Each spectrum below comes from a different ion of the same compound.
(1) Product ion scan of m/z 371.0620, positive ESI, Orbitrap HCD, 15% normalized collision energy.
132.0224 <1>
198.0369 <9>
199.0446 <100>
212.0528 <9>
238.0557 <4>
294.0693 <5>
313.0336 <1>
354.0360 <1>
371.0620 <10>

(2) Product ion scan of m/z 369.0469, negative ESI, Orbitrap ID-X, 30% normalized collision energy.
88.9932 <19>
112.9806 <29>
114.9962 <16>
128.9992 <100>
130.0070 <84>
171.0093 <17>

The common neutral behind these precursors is 370.0547 from 371.0620 as [M+H]+; 370.0542 from 369.0469 as [M-H]-.
{"formula": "C17H14N4O2S2", "fragments": "from the [M+H]+ precursor, 294.0693 C16H12N3OS+; 212.0528 C13H10NS+; 198.0369 C12H8NS+", "smiles": "NC(=O)CSc1nnc(CN2c3ccccc3Sc3ccccc32)o1"}
